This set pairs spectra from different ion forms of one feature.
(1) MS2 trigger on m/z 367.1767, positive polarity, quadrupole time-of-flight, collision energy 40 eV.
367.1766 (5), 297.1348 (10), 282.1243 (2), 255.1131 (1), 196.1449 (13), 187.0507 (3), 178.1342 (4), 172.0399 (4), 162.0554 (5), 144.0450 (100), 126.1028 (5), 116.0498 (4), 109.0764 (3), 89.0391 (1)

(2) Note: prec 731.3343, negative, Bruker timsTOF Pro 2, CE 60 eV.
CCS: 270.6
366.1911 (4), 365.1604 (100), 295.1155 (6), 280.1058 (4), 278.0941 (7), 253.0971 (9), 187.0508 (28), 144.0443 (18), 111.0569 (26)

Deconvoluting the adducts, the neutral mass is 366.1694 from 367.1767 as [M+H]+, 366.1708 from 731.3343 as [2M-H]-.
1. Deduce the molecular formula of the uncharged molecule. C20H22N4O3
2. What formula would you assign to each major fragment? from the [2M-H]- precursor, 365.1604 C20H21N4O3-; 253.0971 C15H13N2O2-; 187.0508 C10H7N2O2-; 144.0443 C9H6NO-; 111.0569 C5H7N2O-
3. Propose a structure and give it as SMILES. c1(C(C)C)nc(C2CCCN(C(=O)c3cc(=O)c4ccccc4[nH]3)C2)no1
